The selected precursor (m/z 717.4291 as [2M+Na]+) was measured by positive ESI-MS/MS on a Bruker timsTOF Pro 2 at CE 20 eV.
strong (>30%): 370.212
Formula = C19H29N3O3
